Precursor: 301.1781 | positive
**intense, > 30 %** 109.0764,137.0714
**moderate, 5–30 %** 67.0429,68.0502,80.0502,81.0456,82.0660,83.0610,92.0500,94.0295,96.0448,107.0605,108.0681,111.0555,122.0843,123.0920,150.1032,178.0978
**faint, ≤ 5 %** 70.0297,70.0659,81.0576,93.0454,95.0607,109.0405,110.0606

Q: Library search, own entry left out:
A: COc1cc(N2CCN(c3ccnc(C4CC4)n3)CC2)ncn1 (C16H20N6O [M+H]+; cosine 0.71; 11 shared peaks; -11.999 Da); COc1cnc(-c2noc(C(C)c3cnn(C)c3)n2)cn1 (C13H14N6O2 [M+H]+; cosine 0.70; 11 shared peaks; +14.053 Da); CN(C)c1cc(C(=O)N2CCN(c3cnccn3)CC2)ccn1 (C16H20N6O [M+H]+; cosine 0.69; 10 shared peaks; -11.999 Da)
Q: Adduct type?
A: [M+H]+
Q: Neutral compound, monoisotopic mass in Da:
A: 300.1699
Q: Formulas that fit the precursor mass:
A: C15H20N6O (+3.2 ppm), C11H25FN2O6 (+3.9 ppm), C16H25FO4 (-9.5 ppm); 22 CHNOPSFCl formulas within 10 ppm
Q: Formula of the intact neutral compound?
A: C15H20N6O
Q: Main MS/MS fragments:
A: 137.0714 C7H9N2O+, 109.0764 C6H9N2+, 83.0610 C4H7N2+
Q: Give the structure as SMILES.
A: c1(N2CCN(c3nc(C)ncc3C)CC2)cc(OC)ncn1
Q: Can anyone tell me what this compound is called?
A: 4-[4-(6-methoxypyrimidin-4-yl)piperazin-1-yl]-2,5-dimethylpyrimidine
Q: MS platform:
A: Bruker timsTOF Pro 2
Q: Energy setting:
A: 60 eV
Q: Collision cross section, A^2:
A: 173.4
